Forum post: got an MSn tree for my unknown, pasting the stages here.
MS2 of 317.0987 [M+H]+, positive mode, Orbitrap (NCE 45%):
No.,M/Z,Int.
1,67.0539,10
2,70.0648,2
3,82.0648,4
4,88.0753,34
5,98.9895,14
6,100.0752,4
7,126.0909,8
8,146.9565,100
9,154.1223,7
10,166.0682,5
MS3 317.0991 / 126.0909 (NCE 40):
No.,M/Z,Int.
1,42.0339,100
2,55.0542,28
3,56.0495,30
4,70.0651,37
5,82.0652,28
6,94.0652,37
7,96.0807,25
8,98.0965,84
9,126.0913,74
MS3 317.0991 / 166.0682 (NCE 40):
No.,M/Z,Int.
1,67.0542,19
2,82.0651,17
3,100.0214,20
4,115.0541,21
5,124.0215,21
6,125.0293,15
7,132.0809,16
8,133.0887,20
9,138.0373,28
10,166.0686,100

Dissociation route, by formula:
C13H21N2O3S2+, minus C6H9NO2S2 gives C7H12NO+
Formula: C13H20N2O3S2
Smiles: O=S(=O)(NCC1(N2CCOCC2)CCC1)c1cccs1
